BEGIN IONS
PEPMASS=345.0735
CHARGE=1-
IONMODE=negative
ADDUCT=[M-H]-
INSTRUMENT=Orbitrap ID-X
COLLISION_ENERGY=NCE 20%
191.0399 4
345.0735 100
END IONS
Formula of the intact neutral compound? C17H18N2O2S2
Precursor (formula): C17H17N2O2S2-
Deduced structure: Cc1cc(C)c(C)c(S(=O)(=O)Nc2ccc3ncsc3c2)c1C
